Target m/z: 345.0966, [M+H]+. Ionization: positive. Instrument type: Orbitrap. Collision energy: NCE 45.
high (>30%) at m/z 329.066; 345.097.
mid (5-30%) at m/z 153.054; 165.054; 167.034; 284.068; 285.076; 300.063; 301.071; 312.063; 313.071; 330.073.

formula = C18H16O7
smiles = COc1cc(O)c2c(=O)c(O)c(-c3ccc(OC)c(OC)c3)oc2c1
name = Quercetin 3',4',7-trimethyl ether
